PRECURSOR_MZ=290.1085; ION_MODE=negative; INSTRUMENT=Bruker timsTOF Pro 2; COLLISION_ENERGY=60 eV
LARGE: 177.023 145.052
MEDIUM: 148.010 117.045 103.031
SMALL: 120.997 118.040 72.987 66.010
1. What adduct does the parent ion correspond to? [M-H]-
2. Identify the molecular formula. C13H17N5OS
3. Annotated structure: CN(C)C(=O)CCCSc1n[nH]c(-c2ccccn2)n1
